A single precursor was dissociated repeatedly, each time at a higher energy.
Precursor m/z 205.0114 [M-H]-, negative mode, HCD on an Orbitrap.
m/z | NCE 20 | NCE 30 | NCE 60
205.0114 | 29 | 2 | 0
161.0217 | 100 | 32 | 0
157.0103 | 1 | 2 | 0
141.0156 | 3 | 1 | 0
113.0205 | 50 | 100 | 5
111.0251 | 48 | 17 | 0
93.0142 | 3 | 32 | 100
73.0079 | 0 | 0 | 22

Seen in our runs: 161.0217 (C7H4F3O-) tops the low-energy scan, 93.0142 (C6H2F-) tops the high-energy scan.
1. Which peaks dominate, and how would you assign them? 161.0217 C7H4F3O-, 113.0205 C6H3F2-, 111.0251 C6H4FO-, 93.0142 C6H2F-, 73.0079 C6H-
2. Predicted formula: C8H5F3O3
3. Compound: 3-(difluoromethoxy)-5-fluorobenzoic acid
4. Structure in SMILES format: O=C(O)c1cc(F)cc(OC(F)F)c1
